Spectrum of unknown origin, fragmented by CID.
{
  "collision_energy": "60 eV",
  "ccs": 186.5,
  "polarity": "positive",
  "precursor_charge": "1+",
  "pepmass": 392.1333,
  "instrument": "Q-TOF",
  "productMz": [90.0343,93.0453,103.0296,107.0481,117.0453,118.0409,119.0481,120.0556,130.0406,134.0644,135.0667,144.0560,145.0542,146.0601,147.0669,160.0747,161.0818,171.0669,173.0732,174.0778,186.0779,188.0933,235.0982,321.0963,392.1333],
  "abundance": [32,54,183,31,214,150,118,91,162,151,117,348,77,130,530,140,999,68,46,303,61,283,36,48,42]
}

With [M+H]+ as the ion type, we get M = 392.1333 - 1.0073 = 391.1260.
Within 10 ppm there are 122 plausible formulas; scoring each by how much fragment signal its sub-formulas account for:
C18H16F3N5O2 +1.1 ppm, 100%
C14H18N9O3P -2.6 ppm, 100%
C16H21N7OS2 +2.9 ppm, 100%
Product-ion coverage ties C18H16F3N5O2 with C14H18N9O3P; formula assigned as C18H16F3N5O2 (+1.1 ppm, RDBE 12).
The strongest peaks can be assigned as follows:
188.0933 C9H10N5+, loss of C9H7F3O2
174.0778 C8H8N5+, loss of C10H9F3O2
161.0818 C8H9N4+, loss of C10H8F3NO2
160.0747 C10H10NO+, loss of C8H7F3N4O
147.0669 C7H7N4+, loss of C11H10F3NO2
146.0601 C9H8NO+, loss of C9H9F3N4O
119.0481 C8H7O+, loss of C10H10F3N5O
Likely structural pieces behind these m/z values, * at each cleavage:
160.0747 *c1cccc(C2CN(*)CCO2)c1
147.0669 *c1ncnc2nc(N)ccc12
Confirmed: n1c(N)ccc2c(N3CCOC(c4cccc(OC(F)(F)F)c4)C3)ncnc12 (C18H16F3N5O2).
